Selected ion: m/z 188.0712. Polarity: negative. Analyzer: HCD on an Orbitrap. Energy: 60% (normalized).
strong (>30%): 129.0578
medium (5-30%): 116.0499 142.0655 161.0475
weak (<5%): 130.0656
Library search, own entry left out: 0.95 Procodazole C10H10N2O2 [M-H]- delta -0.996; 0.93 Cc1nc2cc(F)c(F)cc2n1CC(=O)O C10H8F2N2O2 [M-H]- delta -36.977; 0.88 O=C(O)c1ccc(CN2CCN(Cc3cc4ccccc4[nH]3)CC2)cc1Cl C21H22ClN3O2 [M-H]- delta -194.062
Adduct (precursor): [M-H]-
What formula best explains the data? C11H11NO2
Q: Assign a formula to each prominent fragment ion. 142.0655 C10H8N-; 130.0656 C9H8N-; 129.0578 C9H7N-; 116.0499 C8H6N-
What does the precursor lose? CH2O2 (formic acid (or H2O + CO)) to 142.0655
Propose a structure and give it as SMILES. Cc1cc2ccccc2n1CC(=O)O
